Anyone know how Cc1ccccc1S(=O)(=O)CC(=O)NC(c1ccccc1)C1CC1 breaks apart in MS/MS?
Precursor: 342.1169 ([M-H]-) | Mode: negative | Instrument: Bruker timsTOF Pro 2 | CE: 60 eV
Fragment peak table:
BEGIN PEAKS
63.964=210
78.987=999
90.047=66
107.050=31
109.012=92
125.005=23
137.007=392
153.001=23
154.009=90
169.032=37
END PEAKS
CCS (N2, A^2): 181.4
